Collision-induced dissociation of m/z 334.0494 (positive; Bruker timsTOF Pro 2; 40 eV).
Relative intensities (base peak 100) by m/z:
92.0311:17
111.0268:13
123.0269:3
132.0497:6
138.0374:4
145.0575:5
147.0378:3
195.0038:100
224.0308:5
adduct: [M+H]+
neutral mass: 333.0417
precursor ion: C12H14F2N3O2S2+
formula: C12H13F2N3O2S2
groups: sulfonamide; thiophene; pyrazole
name: 1-(2,2-difluoroethyl)-4-{4H,5H,6H,7H-thieno[3,2-c]pyridine-5-sulfonyl}-1H-pyrazole
smiles: O=S(=O)(c1cnn(CC(F)F)c1)N1CCc2sccc2C1
